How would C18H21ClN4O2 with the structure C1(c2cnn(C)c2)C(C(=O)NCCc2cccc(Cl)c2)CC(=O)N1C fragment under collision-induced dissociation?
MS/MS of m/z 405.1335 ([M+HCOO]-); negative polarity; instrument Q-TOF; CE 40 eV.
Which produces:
ions = [(359.128, 48, "C18H20ClN4O2-"), (236.048, 41, "C12H11ClNO2-"), (235.041, 18), (221.105, 35, "C10H13N4O2-"), (178.098, 95, "C9H12N3O-"), (125.016, 100, "C7H6Cl-"), (121.077, 39, "C7H9N2-"), (98.025, 45, "C4H4NO2-")]
CCS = 194.4
